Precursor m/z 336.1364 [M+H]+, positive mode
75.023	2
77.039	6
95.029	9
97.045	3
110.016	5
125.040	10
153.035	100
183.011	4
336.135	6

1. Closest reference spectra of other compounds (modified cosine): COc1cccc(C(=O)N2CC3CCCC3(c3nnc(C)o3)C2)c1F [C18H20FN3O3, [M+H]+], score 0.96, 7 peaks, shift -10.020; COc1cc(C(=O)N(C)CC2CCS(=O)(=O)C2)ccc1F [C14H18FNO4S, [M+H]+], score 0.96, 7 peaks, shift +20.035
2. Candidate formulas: C16H18FN3O4 (+3.0 ppm), C16H21N3O3S (-3.7 ppm), C9H15F2N9O3 (+7.6 ppm); 59 CHNOPSFCl formulas within 10 ppm
3. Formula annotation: C16H18FN3O4
4. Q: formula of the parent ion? C16H19FN3O4+
5. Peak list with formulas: 153.035 C8H6FO2+; 125.040 C7H6FO+; 95.029 C6H4F+; 77.039 C6H5+
6. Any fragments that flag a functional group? 77.039 = phenyl
7. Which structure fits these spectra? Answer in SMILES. COc1ccc(C(=O)NCc2nnc(C3CCCOC3)o2)cc1F
8. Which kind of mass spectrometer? Bruker timsTOF Pro 2
9. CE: 20/40/60 eV combined
10. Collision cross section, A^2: 183.8
